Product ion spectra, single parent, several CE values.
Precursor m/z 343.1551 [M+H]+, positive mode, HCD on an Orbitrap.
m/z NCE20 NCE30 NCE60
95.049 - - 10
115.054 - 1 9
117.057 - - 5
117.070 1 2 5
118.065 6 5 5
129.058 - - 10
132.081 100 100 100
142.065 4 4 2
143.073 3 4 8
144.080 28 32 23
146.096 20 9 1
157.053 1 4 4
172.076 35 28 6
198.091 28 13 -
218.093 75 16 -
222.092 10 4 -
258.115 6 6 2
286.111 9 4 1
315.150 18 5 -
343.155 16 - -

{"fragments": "172.076 C11H10NO+, 144.080 C10H10N+", "formula": "C21H18N4O", "smiles": "CCc1c(C(=O)Nc2ccc3ccccc3c2)nnn1-c1ccccc1", "name": "5-ethyl-N-(2-naphthyl)-1-phenyl-1H-1,2,3-triazole-4-carboxamide"}
